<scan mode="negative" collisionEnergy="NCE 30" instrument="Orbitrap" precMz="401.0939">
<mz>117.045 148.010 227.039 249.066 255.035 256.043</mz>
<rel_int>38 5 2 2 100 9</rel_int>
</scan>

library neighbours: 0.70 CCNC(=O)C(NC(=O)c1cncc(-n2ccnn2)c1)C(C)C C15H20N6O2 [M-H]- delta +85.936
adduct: [M-H]-
candidate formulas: C19H14N8OS (+0.1 ppm), C17H21Cl2FN4O2 (-3.4 ppm), C18H18N4O5S (+3.4 ppm), C9H20F5N6O2PS (-3.6 ppm), C16H20F2N4O2S2 (+4.0 ppm); 103 CHNOPSFCl formulas within 5 ppm
formula: C19H14N8OS
groups: thioether; benzene ring; pyrimidine
smiles: O=c1cc(CSc2nnnn2-c2ccccc2)nc2nc(-c3ccccc3)[nH]n12
